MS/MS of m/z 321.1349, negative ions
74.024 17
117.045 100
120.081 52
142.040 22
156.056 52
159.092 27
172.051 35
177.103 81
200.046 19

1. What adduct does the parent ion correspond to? [M-H]-
2. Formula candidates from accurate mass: C18H26OS2 (-1.0 ppm), C10H19F5N4O2 (-2.0 ppm), C18H18N4O2 (-2.5 ppm), C9H20FN8O2P (-2.8 ppm); 20 CHNOPSFCl formulas within 5 ppm
3. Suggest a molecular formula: C18H18N4O2
4. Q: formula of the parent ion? C18H17N4O2-
5. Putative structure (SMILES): Cc1cccc(C)c1NC(=O)CNC(=O)c1ccc2[nH]ncc2c1
6. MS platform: Orbitrap ID-X
7. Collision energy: 45% (normalized)
